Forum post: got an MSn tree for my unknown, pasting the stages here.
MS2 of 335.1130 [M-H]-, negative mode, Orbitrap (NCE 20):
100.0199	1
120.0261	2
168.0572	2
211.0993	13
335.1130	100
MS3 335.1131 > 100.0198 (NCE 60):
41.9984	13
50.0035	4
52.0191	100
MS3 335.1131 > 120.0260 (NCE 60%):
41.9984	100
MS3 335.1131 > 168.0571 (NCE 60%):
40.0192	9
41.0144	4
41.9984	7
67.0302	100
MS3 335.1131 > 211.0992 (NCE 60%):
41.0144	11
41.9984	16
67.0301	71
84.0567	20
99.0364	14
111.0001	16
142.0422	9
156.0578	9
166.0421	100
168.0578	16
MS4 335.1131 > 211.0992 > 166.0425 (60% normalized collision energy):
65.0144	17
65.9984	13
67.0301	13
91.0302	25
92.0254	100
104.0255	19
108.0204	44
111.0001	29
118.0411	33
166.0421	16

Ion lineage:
C13H15F4N4O2- -(CH4F4O2)-> C12H11N4-
{"formula": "C13H16F4N4O2", "smiles": "Cc1nc(N2CCN(C(=O)CCC(F)(F)F)CC2)[nH]c(=O)c1F"}
